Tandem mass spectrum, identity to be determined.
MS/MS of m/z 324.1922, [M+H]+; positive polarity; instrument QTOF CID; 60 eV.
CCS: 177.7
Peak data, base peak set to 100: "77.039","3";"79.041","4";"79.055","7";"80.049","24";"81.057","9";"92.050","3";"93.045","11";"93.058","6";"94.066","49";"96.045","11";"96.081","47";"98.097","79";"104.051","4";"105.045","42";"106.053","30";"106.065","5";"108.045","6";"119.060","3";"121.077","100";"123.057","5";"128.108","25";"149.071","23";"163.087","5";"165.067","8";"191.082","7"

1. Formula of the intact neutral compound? C16H25N3O4
2. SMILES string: CCc1noc(C)c1CNC(=O)CN1CCCCC(OC)C1=O
